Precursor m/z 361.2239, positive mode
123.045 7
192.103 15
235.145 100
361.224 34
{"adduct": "[M+H]+", "candidate_formulas": "C12H28N10OS (-0.6 ppm), C19H28N4O3 (+1.3 ppm), C18H33ClN2O3 (-3.7 ppm), C17H25FN8 (-5.5 ppm); 29 CHNOPSFCl formulas within 10 ppm", "formula": "C19H28N4O3", "smiles": "Cc1cc(C(=O)NC2CCN(Cc3nc(C(C)(C)C)no3)CC2)c(C)o1", "instrument": "Bruker timsTOF Pro 2", "collision_energy": "20 eV", "ccs": "195.4"}
